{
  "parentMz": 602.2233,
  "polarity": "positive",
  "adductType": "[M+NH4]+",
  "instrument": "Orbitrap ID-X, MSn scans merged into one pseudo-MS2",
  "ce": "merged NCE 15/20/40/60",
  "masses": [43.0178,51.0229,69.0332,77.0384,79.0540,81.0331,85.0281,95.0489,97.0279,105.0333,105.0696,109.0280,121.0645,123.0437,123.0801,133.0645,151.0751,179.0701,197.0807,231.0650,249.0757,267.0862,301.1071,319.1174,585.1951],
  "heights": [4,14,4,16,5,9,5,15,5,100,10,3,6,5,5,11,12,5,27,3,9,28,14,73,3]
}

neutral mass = 584.1894
formula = C30H32O12
fragments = 319.1174 C17H19O6+, 267.0862 C13H15O6+, 105.0333 C7H5O+
diagnostic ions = 105.0333 = benzoyl, 77.0384 = phenyl
np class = Terpenoids > Monoterpenoids > Pinane monoterpenoids
smiles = CC12CC(O)C3CC1(OC1OC(COC(=O)c4ccccc4)C(O)C(O)C1O)C3(COC(=O)c1ccccc1)C(=O)O2
name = Benzoylalbiflorin
main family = Paeoniaceae
